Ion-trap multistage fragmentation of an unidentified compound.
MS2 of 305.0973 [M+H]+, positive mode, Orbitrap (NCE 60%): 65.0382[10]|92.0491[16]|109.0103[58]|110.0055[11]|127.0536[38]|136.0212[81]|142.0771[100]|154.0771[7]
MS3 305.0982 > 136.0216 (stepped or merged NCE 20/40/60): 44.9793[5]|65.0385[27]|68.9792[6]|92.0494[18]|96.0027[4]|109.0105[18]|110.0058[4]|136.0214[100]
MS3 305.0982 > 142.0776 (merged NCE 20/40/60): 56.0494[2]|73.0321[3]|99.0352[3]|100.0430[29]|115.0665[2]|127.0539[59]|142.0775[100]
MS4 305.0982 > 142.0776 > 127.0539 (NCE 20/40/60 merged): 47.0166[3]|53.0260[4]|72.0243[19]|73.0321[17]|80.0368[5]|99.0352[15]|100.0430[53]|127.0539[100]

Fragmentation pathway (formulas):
C13H14FN6S+ -(C7H5N3S)-> C6H9FN3+ -(CH3)-> C5H6FN3+
Which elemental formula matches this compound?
C13H13FN6S
Structural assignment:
CCc1ncnc(NCc2cn(-c3cccs3)nn2)c1F
